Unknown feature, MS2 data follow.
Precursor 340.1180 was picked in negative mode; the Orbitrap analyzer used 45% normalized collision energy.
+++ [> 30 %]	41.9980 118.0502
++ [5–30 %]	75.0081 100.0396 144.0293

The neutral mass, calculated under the [M-H]- assumption, is 340.1180 + 1.0073 = 341.1253 Da.
31 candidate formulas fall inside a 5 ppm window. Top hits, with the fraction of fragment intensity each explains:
C13H20N5O4P 0.0 ppm, 100%
C14H19F4NO4 +0.7 ppm, 100%
C11H23N3O7S -1.2 ppm, 100%
C12H16FN7O4 +1.5 ppm, 100%
C19H19NO5 -3.1 ppm, 100%
Result: C19H19NO5 (-3.1 ppm, RDBE 11). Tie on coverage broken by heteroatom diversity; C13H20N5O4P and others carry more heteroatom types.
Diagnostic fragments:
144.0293 C5H6NO4-, loss of C14H12O
118.0502 C4H8NO3-, loss of C15H10O2
100.0396 C4H6NO2-, loss of C15H12O3
41.9980 CNO-, loss of C18H18O4; cyanate
Putative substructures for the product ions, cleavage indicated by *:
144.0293 *C(=O)NC(COC)C(=O)O
118.0502 *NC(COC)C(=O)O
Compound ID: Fmoc-O-methyl-D-Ser; molecular formula C19H19NO5; SMILES O=C(O)C(COC)NC(=O)OCC1c2ccccc2-c2ccccc21
